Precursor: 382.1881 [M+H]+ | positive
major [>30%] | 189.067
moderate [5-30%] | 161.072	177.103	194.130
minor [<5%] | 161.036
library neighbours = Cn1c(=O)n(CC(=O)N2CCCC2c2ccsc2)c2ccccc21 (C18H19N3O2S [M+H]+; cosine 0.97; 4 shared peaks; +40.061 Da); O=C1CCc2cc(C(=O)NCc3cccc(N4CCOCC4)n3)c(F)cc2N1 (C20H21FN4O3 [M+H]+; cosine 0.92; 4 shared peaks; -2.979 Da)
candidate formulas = C20H23N5O3 (+1.9 ppm), C18H28N3O4P (-2.4 ppm), C15H21F2N9O (-7.6 ppm), C18H22F3N5O (+8.3 ppm), C12H24FN7O6 (+9.5 ppm); 59 CHNOPSFCl formulas within 10 ppm
formula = C20H23N5O3
fragments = 194.130 C10H16N3O+, 189.067 C10H9N2O2+, 177.103 C10H13N2O+, 161.072 C9H9N2O+, 161.036 C8H5N2O2+
smiles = CCn1c(=O)[nH]c2ccc(C(=O)NCc3cccc(N4CCOCC4)n3)cc21
instrument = Bruker timsTOF Pro 2
collision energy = 40 eV
ccs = 197.9
